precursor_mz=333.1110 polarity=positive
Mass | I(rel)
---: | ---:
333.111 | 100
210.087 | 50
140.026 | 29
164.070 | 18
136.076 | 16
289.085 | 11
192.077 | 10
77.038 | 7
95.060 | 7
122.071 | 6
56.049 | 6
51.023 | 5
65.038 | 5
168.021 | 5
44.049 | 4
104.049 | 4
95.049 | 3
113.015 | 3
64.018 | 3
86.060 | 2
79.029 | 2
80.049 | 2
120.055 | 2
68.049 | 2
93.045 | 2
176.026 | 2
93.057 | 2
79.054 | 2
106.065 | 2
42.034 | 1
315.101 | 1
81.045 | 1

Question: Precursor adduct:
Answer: [M+H]+
Question: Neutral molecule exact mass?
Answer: 332.1040
Question: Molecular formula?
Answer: C16H17ClN4O2
Question: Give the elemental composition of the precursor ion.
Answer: C16H18ClN4O2+
Question: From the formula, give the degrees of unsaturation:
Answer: 10
Question: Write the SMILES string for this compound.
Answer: Cc1ccc(NC(=O)c2ccc(N3CCOCC3)nn2)cc1Cl
Question: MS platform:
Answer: Orbitrap ID-X, MSn scans merged into one pseudo-MS2
Question: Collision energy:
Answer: merged NCE 20/40/45/60
